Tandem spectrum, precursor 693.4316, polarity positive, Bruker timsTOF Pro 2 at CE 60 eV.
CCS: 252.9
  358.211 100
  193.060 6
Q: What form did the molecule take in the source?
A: [2M+Na]+
Q: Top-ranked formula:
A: C18H29N3O3
Q: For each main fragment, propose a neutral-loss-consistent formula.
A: 358.211 C18H29N3NaO3+
Q: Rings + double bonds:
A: 6
Q: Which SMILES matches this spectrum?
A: CC1(O)CCCCC1C1CCCN1C(=O)c1ccn(CCOC)n1
Q: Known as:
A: 2-{1-[1-(2-methoxyethyl)-1H-pyrazole-3-carbonyl]pyrrolidin-2-yl}-1-methylcyclohexan-1-ol
